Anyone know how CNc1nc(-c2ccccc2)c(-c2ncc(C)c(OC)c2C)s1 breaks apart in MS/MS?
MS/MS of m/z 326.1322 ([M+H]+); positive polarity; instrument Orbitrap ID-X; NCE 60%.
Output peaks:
120.0807 (10, C8H10N+), 121.0105 (13), 166.0322 (8), 182.0634 (38), 190.0974 (20), 208.0666 (10), 209.1074 (14), 210.0914 (11), 211.0991 (18), 222.0914 (18), 226.0686 (7), 236.1066 (7), 237.1023 (31), 238.1102 (14), 254.0633 (100), 255.0690 (13), 269.0742 (11), 296.0854 (9, C16H14N3OS+), 310.1010 (23, C17H16N3OS+)
